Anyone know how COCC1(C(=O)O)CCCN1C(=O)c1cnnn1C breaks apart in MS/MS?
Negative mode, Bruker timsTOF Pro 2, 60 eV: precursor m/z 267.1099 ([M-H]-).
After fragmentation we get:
large [above 30% of base peak]: 80.0510 [C5H6N-] | medium [5-30%]: 148.0755 147.0593 131.0621 116.0511 109.0788 108.0452 [C6H6NO-] 107.0636 106.0682 93.0455 82.0678 [C5H8N-] 82.0401 80.0148 68.0260 [C2H2N3-] 65.9988
CCS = 156.8
